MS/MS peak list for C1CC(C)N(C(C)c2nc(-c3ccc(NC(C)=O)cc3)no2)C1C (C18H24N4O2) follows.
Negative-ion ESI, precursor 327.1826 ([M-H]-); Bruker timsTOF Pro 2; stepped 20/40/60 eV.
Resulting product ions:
mz,intensity
327.183,815
229.086,76
173.059,341
159.045,70
158.036,999
130.041,38
CCS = 192.6
